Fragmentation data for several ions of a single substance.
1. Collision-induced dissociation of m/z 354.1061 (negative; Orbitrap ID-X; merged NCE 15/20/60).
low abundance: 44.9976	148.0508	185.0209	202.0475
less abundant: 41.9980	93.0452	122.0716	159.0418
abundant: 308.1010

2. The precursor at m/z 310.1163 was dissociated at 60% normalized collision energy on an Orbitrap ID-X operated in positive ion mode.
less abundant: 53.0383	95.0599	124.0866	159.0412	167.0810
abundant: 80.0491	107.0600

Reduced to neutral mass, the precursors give 309.1079 from 354.1061 as [M+HCOO]-, 309.1090 from 310.1163 as [M+H]+.
1. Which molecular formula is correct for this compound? C15H14F3N3O
2. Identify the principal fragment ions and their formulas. from the [M+HCOO]- precursor, 308.1010 C15H13F3N3O-, 159.0418 C8H6F3-, 122.0716 C6H8N3-, 93.0452 C5H5N2-, 41.9980 CNO-
3. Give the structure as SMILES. O=C(Cc1cccc(C(F)(F)F)c1)N1CCc2nc[nH]c2C1
4. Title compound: 1-{1H,4H,5H,6H,7H-IMIDAZO[4,5-C]PYRIDIN-5-YL}-2-[3-(TRIFLUOROMETHYL)PHENYL]ETHAN-1-ONE
